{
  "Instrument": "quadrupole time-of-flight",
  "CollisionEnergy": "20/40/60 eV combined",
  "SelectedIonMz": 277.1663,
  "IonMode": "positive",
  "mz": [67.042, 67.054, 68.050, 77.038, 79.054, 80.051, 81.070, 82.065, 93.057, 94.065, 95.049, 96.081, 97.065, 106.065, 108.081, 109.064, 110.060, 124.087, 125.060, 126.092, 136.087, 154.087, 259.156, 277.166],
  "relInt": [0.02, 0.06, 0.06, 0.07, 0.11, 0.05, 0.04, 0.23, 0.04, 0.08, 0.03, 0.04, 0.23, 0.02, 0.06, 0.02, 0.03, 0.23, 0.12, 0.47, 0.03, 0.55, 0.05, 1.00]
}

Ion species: [M+H]+. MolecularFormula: C14H20N4O2. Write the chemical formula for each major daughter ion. 154.087 C8H12NO2+, 126.092 C7H12NO+, 124.087 C6H10N3+, 97.065 C6H9O+, 82.065 C5H8N+. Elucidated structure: CCc1ncc(NC(=O)C23CNCC2CCOC3)cn1.
